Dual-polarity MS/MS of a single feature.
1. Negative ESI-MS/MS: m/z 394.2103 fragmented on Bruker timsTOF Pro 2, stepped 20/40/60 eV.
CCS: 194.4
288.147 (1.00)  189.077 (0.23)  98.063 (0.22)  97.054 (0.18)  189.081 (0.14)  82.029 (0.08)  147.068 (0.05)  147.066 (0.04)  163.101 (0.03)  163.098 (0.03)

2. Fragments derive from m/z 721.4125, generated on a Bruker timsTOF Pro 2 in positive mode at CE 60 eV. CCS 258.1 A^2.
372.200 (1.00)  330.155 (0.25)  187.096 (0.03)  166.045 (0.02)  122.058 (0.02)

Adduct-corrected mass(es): 349.2121 from 394.2103 as [M+HCOO]-; 349.2116 from 721.4125 as [2M+Na]+.
formula	C17H27N5O3
fragments	from the [2M+Na]+ precursor, 372.200 C17H27N5NaO3+; 330.155 C14H21N5NaO3+
smiles	CC1=C(C(=O)NC(C)CCC(=O)OC(C)C)C(C)n2ncnc2N1C
